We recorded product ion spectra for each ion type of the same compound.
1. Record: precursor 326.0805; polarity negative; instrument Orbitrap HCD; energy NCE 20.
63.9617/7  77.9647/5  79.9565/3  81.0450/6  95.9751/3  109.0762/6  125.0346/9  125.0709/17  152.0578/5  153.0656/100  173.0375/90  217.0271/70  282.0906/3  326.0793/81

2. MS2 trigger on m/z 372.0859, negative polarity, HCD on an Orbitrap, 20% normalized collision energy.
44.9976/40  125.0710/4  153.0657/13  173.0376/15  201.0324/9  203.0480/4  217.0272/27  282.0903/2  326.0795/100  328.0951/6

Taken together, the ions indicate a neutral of 327.0878 from 326.0805 as [M-H]-, 327.0877 from 372.0859 as [M+HCOO]-.
FORMULA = C13H17N3O5S
FRAGMENTS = from the [M-H]- precursor, 173.0375 C6H9N2O2S-, 153.0656 C7H9N2O2-, 125.0709 C6H9N2O-, 109.0762 C6H9N2-, 63.9617 O2S-
NAME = (3,5-DIMETHYL-4-ISOXAZOLYL)METHYL 2-ETHYL-5-METHYL-2H-1,2,6-THIADIAZINE-4-CARBOXYLATE 1,1-DIOXIDE
SMILES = CCN1C=C(C(=O)OCc2c(C)noc2C)C(C)=NS1(=O)=O
